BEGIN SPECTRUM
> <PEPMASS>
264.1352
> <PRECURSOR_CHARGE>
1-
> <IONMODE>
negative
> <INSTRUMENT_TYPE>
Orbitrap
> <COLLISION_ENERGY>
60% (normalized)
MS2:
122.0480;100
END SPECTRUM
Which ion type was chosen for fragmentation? [M-H]-. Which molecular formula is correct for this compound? C13H19N3O3. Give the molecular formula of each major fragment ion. 122.0480 C6H6N2O-. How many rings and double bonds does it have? 6. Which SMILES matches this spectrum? COc1ccc(NC(=O)NCC2CCCO2)c(C)n1.
